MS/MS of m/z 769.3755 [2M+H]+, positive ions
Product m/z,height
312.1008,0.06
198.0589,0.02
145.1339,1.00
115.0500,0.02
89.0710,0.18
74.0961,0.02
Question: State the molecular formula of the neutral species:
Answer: C17H28N4O4S
Question: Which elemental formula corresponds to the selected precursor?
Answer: C34H57N8O8S2+
Question: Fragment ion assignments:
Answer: 312.1008 C13H18N3O4S+; 145.1339 C7H17N2O+; 89.0710 C3H9N2O+
Question: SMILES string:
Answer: N(C)(CC(=O)NC(C)(C)C)C(=O)NCc1ccc(CS(=O)(=O)NC)cc1
Question: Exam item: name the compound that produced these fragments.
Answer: N-tert-butyl-2-{methyl[({4-[(methylsulfamoyl)methyl]phenyl}methyl)carbamoyl]amino}acetamide
Question: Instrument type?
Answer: Bruker timsTOF Pro 2
Question: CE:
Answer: 60 eV
Question: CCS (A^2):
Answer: 273.0
